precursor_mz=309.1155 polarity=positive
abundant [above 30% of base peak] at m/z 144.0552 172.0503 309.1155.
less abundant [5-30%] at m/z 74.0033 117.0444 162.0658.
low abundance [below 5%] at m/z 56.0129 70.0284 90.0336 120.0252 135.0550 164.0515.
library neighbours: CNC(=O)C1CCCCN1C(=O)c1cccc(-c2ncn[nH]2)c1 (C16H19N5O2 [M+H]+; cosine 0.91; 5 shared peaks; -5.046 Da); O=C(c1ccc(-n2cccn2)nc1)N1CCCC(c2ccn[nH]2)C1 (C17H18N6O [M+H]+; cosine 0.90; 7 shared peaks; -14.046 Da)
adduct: [M+H]+
candidate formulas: C14H14F2N4O2 (-0.8 ppm), C15H18FN2O2P (-2.5 ppm), C11H21ClN4O2S (+2.8 ppm), C17H13FN4O (+2.9 ppm), C11H20F4O3S (+4.2 ppm); 24 CHNOPSFCl formulas within 5 ppm
formula: C14H14F2N4O2
fragments: 172.0503 C9H6N3O+, 144.0552 C8H6N3+, 56.0129 C2H2NO+
smiles: O=C(c1ccc(-c2ncn[nH]2)cc1)N1CCOC(C(F)F)C1
instrument: Orbitrap ID-X
collision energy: stepped or merged NCE 20/45/60
